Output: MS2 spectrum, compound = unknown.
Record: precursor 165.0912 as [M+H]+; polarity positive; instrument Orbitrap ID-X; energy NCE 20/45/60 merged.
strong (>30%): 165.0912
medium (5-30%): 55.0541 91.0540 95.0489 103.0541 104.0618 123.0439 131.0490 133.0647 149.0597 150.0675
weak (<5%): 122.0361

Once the [M+H]+ adduct is accounted for, M = 165.0912 - 1.0073 = 164.0839 Da.
The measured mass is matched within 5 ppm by C10H12O2 alone (+1.2 ppm, RDBE 5).
My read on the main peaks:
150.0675 C9H10O2+, loss of a methyl radical (CH3)
149.0597 C9H9O2+, loss of CH4
133.0647 C9H9O+, loss of CH4O
131.0490 C9H7O+, loss of CH6O
123.0439 C7H7O2+, loss of propene (C3H6)
104.0618 C8H8+, loss of C2H5O2
103.0541 C8H7+, loss of C2H6O2
95.0489 C6H7O+, loss of C4H6O
91.0540 C7H7+, loss of C3H6O2 (methyl acetate or propionic acid)
Structural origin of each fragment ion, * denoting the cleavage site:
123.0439 *c1cccc(O)c(=O)c1
Chemical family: Tropones / Tropolones
Final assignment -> hinokitiol, C10H12O2, c1(O)cccc(C(C)C)cc1=O
